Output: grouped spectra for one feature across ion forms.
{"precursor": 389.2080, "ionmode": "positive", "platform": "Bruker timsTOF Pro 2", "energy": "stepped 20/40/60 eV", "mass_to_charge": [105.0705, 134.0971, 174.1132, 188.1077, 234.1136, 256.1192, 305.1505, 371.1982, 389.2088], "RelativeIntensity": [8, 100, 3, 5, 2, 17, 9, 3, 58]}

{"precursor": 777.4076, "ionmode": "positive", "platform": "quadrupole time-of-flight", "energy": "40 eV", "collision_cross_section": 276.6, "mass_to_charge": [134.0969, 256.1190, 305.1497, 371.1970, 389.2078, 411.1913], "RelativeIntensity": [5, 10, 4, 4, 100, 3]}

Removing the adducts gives 388.2007 from 389.2080 as [M+H]+, 388.2002 from 777.4076 as [2M+H]+.
{"formula": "C21H28N2O5", "fragments": "from the [M+H]+ precursor, 305.1505 C16H21N2O4+; 256.1192 C12H18NO5+; 188.1077 C12H14NO+; 134.0971 C9H12N+; 105.0705 C8H9+", "smiles": "Cc1cccc(N2CC(C(=O)N(CCC(=O)O)C3CCOCC3)CC2=O)c1C"}
